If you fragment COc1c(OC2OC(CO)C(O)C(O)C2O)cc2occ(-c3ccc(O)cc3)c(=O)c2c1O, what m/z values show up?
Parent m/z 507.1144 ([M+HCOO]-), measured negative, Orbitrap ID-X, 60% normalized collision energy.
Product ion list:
240.0425 0.06; 255.0299 0.12
283.0249 1.00; 284.0328 0.53
298.0483 0.21; 299.0562 0.13
